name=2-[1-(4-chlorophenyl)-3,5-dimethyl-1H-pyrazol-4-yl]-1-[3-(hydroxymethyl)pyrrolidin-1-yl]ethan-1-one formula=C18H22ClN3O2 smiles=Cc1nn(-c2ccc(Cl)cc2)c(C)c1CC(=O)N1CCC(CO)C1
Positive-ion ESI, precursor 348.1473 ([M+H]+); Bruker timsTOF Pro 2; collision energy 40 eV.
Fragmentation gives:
strong (>30%): 219.069 [C12H12ClN2+]
medium (5-30%): 102.092 [C5H12NO+] 178.042 247.064 [C13H12ClN2O+] 348.148 [C18H23ClN3O2+]
